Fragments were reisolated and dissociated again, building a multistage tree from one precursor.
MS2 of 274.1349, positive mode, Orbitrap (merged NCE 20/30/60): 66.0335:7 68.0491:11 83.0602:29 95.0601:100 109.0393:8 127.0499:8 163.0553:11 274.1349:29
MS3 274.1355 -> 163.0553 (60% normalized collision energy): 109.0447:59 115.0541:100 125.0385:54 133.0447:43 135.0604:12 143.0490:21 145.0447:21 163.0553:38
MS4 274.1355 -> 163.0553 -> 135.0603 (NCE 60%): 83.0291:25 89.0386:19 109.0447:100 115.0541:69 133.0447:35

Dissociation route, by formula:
C15H17FN3O+ -(C5H9N3)-> C10H8FO+ -(CO)-> C9H8F+
ADDUCT: [M+H]+
FORMULA: C15H16FN3O
SMILES: Cc1[nH]ncc1CNC(=O)C1CC1c1ccc(F)cc1
